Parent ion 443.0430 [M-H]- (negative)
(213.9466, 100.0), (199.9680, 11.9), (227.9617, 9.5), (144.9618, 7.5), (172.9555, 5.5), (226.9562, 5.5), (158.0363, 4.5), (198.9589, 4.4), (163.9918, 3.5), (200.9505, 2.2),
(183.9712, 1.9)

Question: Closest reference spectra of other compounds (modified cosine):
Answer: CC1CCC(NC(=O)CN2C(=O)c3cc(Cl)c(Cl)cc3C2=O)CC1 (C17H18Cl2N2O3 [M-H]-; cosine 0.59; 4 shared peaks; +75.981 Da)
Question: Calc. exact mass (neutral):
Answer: 444.0504
Question: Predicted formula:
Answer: C19H14Cl2N6O3
Question: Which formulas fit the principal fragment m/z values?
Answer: 227.9617 C9H4Cl2NO2-; 213.9466 C8H2Cl2NO2-; 199.9680 C8H4Cl2NO-; 172.9555 C7H3Cl2O-; 144.9618 C6H3Cl2-
Question: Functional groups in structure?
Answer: amide; imide; benzene ring; aryl chloride
Question: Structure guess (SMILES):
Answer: CCn1nnnc1-c1cccc(NC(=O)CN2C(=O)c3cc(Cl)c(Cl)cc3C2=O)c1
Question: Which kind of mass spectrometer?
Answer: Bruker timsTOF Pro 2
Question: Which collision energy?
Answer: 60 eV
Question: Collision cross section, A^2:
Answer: 211.2
